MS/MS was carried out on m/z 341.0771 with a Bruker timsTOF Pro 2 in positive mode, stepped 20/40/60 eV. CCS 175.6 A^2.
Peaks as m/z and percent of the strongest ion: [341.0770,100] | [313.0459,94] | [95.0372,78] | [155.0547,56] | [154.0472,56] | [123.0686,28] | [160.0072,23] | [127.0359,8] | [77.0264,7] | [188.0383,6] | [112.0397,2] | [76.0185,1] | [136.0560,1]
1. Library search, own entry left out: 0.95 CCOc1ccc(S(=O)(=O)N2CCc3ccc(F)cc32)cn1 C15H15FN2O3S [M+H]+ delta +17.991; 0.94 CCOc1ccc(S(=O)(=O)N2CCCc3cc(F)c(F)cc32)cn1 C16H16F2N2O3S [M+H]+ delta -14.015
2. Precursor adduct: [M+H]+
3. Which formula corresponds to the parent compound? C15H14F2N2O3S
4. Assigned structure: CCOc1ccc(S(=O)(=O)N2CCc3c(F)cc(F)cc32)cn1
